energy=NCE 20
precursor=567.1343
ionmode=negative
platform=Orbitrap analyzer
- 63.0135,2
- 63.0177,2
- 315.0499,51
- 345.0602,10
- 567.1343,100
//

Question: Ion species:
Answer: [M-H]-
Question: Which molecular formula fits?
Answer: C25H28O15
Question: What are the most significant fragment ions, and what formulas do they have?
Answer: 345.0602 C17H13O8-, 315.0499 C16H11O7-
Question: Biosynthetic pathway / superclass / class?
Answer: Shikimates and Phenylpropanoids > Xanthones
Question: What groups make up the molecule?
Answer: phenol; alcohol; methoxy; benzene ring
Question: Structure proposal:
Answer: C1(COC2OCC(O)(CO)C2O)OC(c2c(O)cc3oc4cc(O)c(OC)cc4c(=O)c3c2O)C(O)C(O)C1O
Question: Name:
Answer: Polygalaxanthone III
